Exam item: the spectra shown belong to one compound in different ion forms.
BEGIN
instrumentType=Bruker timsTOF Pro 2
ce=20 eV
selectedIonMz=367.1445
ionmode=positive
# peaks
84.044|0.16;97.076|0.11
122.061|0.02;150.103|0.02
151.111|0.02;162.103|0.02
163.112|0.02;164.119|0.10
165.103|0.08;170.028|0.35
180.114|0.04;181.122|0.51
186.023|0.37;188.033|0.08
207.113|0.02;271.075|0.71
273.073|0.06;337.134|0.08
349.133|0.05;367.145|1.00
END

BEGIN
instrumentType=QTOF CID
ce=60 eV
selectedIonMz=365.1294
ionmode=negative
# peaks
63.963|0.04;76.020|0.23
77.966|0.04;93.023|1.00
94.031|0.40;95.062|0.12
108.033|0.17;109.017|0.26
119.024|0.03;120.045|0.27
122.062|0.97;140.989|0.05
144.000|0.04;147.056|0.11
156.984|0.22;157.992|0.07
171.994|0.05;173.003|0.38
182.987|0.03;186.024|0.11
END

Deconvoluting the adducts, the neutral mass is 366.1372 from 367.1445 as [M+H]+, 366.1367 from 365.1294 as [M-H]-.
FORMULA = C16H22N4O4S
FRAGMENTS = from the [M+H]+ precursor, 271.075 C11H15N2O4S+; 186.023 C7H8NO3S+; 170.028 C7H8NO2S+; 97.076 C5H9N2+; 84.044 C4H6NO+
SMILES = CCOc1ccc(S(=O)(=O)NC2CCOC2c2cnn(CC)c2)cn1
